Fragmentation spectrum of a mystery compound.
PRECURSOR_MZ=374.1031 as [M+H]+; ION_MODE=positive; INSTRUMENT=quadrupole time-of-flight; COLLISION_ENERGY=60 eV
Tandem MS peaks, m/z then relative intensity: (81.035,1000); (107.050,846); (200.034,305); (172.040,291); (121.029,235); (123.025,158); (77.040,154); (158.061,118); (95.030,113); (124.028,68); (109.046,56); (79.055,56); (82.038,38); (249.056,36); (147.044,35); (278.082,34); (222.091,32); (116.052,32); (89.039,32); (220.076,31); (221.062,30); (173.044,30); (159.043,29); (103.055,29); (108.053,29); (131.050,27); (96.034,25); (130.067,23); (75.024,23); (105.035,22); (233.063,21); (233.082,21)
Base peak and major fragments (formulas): 200.034 C11H6NO3+; 172.040 C10H6NO2+; 121.029 C7H5O2+; 107.050 C7H7O+; 81.035 C5H5O+
Label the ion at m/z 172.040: C10H6NO2+
Predicted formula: C22H15NO5
Substructures: lactam, phenol, benzene ring, furan
Write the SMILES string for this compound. O=C1c2oc3ccccc3c(=O)c2C(c2cccc(O)c2)N1Cc1ccco1
